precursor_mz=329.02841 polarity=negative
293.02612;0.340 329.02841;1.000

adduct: [M-H]-
formula: C14H16Cl2N2OS
smiles: c1cc(Cl)cc(Cl)c1C(=O)NC(=S)N1CCCCCC1
instrument: Orbitrap ID-X
collision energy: NCE 20%
